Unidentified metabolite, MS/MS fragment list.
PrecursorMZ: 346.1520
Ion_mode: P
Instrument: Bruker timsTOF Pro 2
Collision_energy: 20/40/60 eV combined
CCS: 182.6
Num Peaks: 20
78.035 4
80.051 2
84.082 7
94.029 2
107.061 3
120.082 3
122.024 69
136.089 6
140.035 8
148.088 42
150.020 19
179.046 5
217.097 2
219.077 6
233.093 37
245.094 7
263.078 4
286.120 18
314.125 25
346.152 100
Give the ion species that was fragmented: [M+H]+. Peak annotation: 314.125 C15H16N5O3+; 233.093 C12H13N2O3+; 219.077 C11H11N2O3+; 150.020 C7H4NO3+; 148.088 C8H10N3+; 136.089 C7H10N3+; 122.024 C6H4NO2+; 84.082 C5H10N+. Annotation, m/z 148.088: C8H10N3+. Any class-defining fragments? 84.082 = tetrahydropyridinium (piperidine type). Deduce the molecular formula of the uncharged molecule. C16H19N5O4. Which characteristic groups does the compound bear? carboxylic acid, amide, methoxy, pyridine, piperidine. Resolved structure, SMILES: COCc1nc(C2CCCCN2C(=O)c2ccc(C(=O)O)cn2)n[nH]1.
